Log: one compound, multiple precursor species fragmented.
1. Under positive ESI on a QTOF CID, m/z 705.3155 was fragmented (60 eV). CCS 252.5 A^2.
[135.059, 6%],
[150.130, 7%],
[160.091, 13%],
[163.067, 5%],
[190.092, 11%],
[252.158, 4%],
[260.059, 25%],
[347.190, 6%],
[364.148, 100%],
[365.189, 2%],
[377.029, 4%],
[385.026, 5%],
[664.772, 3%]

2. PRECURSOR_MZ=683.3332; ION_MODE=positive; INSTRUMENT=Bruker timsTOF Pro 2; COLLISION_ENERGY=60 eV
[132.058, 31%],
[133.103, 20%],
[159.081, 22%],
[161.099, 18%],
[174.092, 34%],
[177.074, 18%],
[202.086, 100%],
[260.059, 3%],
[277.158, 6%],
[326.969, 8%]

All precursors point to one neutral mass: 341.1631 from 705.3155 as [2M+Na]+, 341.1630 from 683.3332 as [2M+H]+.
{"formula": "C20H23NO4", "fragments": "from the [2M+Na]+ precursor, 150.130 C10H16N+", "name": "7-[3-(3-ethylphenoxy)-2-hydroxypropoxy]-1,2,3,4-tetrahydroquinolin-2-one", "smiles": "CCc1cccc(OCC(O)COc2ccc3c(c2)NC(=O)CC3)c1"}
